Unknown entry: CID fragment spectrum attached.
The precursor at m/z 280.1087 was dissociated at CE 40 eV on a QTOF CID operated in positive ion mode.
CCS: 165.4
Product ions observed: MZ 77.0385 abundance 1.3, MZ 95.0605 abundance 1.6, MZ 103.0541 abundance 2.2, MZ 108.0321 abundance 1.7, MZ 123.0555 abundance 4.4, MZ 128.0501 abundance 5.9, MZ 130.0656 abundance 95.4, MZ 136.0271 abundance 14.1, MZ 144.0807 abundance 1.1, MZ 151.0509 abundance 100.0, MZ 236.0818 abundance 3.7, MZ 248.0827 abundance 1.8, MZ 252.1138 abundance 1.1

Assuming [M+H]+, subtracting the adduct gives 280.1087 - 1.0073 = 279.1014 Da for the neutral.
Taking C16H13N3O2 from the 25 candidates at 10 ppm (+2.3 ppm error, RDBE 12).
How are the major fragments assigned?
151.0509 C7H7N2O2+, loss of C9H7N
136.0271 C6H4N2O2+, loss of C10H10N
130.0656 C9H8N+, loss of C7H6N2O2
128.0501 C9H6N+, loss of C7H8N2O2
123.0555 C6H7N2O+, loss of C10H7NO
Proposed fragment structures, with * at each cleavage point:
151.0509 *C(=O)Nc1cnccc1OC
136.0271 *Oc1ccncc1NC(*)=O
130.0656 *c1ccc2ccccc2n1
128.0501 *c1ccc2ccccc2n1
Spectrum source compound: COc1ccncc1NC(=O)c1ccc2ccccc2n1, C16H13N3O2.
